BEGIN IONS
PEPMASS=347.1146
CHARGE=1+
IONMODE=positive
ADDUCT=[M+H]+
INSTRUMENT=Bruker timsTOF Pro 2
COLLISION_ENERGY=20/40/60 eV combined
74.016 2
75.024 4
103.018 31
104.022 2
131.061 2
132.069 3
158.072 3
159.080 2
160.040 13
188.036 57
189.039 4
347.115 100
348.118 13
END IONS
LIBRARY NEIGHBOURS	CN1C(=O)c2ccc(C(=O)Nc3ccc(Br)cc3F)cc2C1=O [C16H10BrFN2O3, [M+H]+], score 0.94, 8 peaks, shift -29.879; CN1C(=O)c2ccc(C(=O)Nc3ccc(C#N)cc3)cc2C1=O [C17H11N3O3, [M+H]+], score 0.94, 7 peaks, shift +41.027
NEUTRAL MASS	346.1066
CANDIDATE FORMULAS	C19H14N4O3 (+2.1 ppm), C14H14F4N4O2 (+5.9 ppm), C13H19ClN4O5 (+8.5 ppm), C12H21ClF2N2O5 (-9.8 ppm); 90 CHNOPSFCl formulas within 10 ppm
FORMULA	C19H14N4O3
FRAGMENTS	188.036 C10H6NO3+; 160.040 C9H6NO2+; 103.018 C7H3O+
RDBE	15
SMILES	CN1C(=O)c2ccc(C(=O)N3CCn4c3nc3ccccc34)cc2C1=O
